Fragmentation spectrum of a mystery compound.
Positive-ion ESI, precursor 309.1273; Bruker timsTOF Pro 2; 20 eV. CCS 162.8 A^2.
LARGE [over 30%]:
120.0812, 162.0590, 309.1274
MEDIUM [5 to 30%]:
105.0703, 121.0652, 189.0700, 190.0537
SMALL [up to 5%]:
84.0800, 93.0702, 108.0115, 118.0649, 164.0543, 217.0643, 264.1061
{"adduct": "[M+H-CH3OH]+", "formula": "C16H24N2O4S", "groups": "amide, methoxy, sulfonamide, benzene ring, piperidine", "smiles": "C1(C(=O)NCc2ccccc2COC)CCN(S(C)(=O)=O)CC1"}
